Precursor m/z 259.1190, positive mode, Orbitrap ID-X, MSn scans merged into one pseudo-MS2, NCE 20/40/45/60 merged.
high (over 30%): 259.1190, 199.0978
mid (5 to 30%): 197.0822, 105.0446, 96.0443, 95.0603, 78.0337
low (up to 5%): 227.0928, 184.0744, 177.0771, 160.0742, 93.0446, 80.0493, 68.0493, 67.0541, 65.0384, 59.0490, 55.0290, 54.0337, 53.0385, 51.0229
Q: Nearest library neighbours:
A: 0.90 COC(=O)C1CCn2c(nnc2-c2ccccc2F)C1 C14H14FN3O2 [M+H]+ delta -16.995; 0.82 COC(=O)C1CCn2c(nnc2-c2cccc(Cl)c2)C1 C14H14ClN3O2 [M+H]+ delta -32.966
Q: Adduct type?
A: [M+H]+
Q: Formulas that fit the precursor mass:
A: C13H14N4O2 (+0.2 ppm), C8H15ClN8 (+3.5 ppm), C10H15FN4O3 (-4.2 ppm); 8 CHNOPSFCl formulas within 5 ppm
Q: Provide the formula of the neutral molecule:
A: C13H14N4O2
Q: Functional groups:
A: ester; methoxy; pyridine
Q: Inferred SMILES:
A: O(C)C(=O)C1CCn2c(nnc2-c2cccnc2)C1
Q: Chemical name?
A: methyl 3-(pyridin-3-yl)-5H,6H,7H,8H-[1,2,4]triazolo[4,3-a]pyridine-7-carboxylate
